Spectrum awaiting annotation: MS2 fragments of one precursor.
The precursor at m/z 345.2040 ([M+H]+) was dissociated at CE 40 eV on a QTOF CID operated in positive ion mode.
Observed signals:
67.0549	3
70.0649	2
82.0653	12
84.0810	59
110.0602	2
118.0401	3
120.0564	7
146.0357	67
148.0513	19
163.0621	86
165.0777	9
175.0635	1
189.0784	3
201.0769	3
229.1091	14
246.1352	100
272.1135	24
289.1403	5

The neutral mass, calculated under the [M+H]+ assumption, is 345.2040 - 1.0073 = 344.1967 Da.
Searched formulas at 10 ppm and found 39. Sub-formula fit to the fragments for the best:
C12H27F3N6S -0.8 ppm, 72%
C17H24N6O2 +1.9 ppm, 100%
C17H32N2OS2 +3.2 ppm, 79%
C12H25ClN10 +4.4 ppm, 99%
C15H23F3N6 +9.0 ppm, 99%
C17H24N6O2 (+1.9 ppm, RDBE 9) gives the best fit to the product ions.
Annotated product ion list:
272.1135 C13H14N5O2+, loss of C4H11N
246.1352 C12H16N5O+, loss of C5H9NO
163.0621 C7H7N4O+, loss of C10H18N2O
146.0357 C7H4N3O+, loss of C10H21N3O
84.0810 C5H10N+, loss of C12H15N5O2; tetrahydropyridinium (piperidine type)
Best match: CC(C)(C)NC(=O)N1CCC(NC(=O)c2ccc3nncn3c2)CC1 [C17H24N6O2]
